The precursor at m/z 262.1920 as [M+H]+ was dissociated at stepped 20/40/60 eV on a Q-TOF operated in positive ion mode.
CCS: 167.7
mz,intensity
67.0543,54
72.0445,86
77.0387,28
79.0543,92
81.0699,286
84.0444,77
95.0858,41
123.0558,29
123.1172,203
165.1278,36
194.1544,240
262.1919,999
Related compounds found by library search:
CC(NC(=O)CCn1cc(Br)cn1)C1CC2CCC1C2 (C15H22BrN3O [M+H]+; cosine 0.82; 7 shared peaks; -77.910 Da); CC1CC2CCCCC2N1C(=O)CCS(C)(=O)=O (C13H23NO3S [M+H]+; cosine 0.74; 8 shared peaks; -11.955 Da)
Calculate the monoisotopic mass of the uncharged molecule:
261.1841
Which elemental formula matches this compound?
C15H23N3O
Fragmentation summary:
194.1544 C12H20NO+, 123.1172 C9H15+, 95.0858 C7H11+, 84.0444 C4H6NO+, 81.0699 C6H9+, 79.0543 C6H7+, 72.0445 C3H6NO+, 67.0543 C5H7+
What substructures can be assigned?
amide; imidazole
Annotated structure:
CC(C)C1N(C(=O)CCn2ccnc2)CC12CCC2
